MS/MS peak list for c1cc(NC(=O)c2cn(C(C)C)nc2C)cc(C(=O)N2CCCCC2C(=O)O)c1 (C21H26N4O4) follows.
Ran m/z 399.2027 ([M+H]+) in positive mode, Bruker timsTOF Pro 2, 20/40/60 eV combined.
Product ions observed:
84.0811, 4 <C5H10N+> | 109.0400, 35 <C5H5N2O+> | 146.0241, 2 <C8H4NO2+> | 149.0712, 2 <C8H9N2O+> | 151.0870, 45 <C8H11N2O+> | 185.0712, 5 <C11H9N2O+> | 228.0770, 3 <C12H10N3O2+> | 270.1242, 100 <C15H16N3O2+> | 353.1975, 8 <C20H25N4O2+> | 399.2034, 15 <C21H27N4O4+>
Collision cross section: 199.4
